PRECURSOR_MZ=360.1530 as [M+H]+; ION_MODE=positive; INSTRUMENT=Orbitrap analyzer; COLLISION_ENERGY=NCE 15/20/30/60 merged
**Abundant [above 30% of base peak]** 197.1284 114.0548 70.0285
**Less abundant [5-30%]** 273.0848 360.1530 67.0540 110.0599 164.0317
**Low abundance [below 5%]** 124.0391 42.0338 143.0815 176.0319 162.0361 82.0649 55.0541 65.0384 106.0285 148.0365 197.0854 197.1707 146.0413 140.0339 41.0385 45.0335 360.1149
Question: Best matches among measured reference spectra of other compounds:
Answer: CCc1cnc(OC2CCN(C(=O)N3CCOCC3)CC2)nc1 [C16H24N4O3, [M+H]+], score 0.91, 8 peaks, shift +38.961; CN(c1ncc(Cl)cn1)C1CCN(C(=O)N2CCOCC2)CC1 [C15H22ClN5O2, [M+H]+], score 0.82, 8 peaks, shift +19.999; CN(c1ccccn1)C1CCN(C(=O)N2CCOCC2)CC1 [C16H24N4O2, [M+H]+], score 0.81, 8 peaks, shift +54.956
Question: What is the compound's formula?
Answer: C16H20F3N3O3
Question: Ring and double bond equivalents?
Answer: 7
Question: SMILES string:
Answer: O=C(N1CCOCC1)N1CCC(COc2cccc(C(F)(F)F)n2)C1
